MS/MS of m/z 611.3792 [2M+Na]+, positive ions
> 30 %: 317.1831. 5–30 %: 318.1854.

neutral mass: 294.1943
formula: C16H26N2O3
fragments: 317.1831 C16H26N2NaO3+
instrument: Bruker timsTOF Pro 2
collision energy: stepped 20/40/60 eV
ccs: 240.8
